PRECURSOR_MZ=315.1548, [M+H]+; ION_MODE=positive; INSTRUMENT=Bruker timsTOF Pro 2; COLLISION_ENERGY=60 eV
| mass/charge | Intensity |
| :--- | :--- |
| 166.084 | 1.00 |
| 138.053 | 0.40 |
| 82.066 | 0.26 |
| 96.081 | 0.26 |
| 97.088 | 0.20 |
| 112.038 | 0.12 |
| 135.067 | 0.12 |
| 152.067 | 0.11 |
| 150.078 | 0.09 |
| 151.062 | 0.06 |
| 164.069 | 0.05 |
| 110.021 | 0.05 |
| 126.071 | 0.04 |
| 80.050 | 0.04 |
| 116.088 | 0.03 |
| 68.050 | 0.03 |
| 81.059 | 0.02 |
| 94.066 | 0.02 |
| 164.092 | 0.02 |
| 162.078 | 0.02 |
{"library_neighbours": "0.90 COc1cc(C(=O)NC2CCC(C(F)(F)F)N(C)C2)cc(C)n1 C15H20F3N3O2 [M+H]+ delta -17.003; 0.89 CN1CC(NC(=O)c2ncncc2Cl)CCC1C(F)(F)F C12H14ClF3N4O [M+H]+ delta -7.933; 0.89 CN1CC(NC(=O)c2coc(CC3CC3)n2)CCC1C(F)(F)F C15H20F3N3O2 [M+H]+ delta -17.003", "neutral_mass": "314.1467", "formula": "C13H17F3N6", "precursor_ion": "C13H18F3N6+", "groups": "tertiary amine; piperidine; trifluoromethyl", "smiles": "Cc1nnc2ccc(NC3CCC(C(F)(F)F)N(C)C3)nn12"}
